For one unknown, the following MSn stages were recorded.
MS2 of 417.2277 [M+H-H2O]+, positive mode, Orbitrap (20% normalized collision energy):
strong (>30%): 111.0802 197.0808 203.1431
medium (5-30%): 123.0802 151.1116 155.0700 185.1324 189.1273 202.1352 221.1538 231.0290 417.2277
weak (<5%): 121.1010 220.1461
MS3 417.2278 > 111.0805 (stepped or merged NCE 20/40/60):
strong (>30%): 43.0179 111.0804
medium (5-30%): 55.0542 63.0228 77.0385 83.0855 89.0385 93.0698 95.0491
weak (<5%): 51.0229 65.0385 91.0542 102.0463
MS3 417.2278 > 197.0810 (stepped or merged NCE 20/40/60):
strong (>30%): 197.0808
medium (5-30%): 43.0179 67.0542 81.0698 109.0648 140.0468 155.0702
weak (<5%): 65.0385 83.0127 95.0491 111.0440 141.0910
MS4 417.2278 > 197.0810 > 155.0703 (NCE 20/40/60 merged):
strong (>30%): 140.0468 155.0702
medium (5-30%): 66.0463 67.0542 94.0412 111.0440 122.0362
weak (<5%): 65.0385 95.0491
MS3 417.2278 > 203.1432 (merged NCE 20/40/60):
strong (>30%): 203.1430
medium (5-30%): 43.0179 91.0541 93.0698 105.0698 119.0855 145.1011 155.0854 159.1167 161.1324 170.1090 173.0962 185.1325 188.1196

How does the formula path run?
C24H33O6+ -(C17H22O5)-> C7H11O+
C24H33O6+ -(C14H20O2)-> C10H13O4+ -(C2H2O)-> C8H11O3+
C24H33O6+ -(C10H14O5)-> C14H19O+
Q: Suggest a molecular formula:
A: C24H34O7
Q: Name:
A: Verrucosidinol
Q: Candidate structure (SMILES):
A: COc1c(C)c(C(C)(O)C(O)C(C)=CC(C)=CC2(C)OC(C)C3(C)OC23)oc(=O)c1C
